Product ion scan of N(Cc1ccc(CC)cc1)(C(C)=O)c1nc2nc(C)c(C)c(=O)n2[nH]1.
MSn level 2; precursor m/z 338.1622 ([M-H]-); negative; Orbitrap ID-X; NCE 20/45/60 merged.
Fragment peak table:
| m/z | rel. int. |
|---|---|
| 107.024 | 16 |
| 122.048 | 10 |
| 154.038 | 11 |
| 177.065 | 95 |
| 294.135 | 3 |
| 296.151 | 79 |
| 338.161 | 100 |
